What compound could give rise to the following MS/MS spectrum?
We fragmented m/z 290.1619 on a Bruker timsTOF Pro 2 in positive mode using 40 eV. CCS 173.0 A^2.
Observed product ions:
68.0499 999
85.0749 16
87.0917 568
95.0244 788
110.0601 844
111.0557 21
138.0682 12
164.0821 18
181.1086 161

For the [M+H]+ case the neutral comes to 290.1619 - 1.0073 = 289.1546 Da.
Mass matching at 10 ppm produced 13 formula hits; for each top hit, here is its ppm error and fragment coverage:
C11H20FN5O3 -1.4 ppm, 99%
C14H19N5O2 +2.6 ppm, 100%
C12H24N3O3P -3.1 ppm, 99%
C9H20ClN9 +5.5 ppm, 100%
C9H17F2N9 -9.9 ppm, 100%
C14H19N5O2 and C9H20ClN9 tie on the fragments. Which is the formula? C14H19N5O2 (+2.6 ppm, RDBE 8).
Proposed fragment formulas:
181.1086 C8H13N4O+, loss of C6H7NO
110.0601 C6H8NO+, loss of C8H12N4O
95.0244 C4H3N2O+, loss of C10H17N3O
87.0917 C4H11N2+, loss of C10H9N3O2
68.0499 C4H6N+, loss of C10H14N4O2
Observed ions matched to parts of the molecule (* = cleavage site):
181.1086 *N1CCN(C(=O)c2cn[nH]c2)CC1
110.0601 *Cc1c(C)noc1C
95.0244 *C(=O)c1cn[nH]c1
87.0917 *N1CCN(*)CC1
Identified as 1-[(3,5-dimethyl-1,2-oxazol-4-yl)methyl]-4-(1H-pyrazole-4-carbonyl)piperazine (C14H19N5O2); SMILES: Cc1noc(C)c1CN1CCN(C(=O)c2cn[nH]c2)CC1
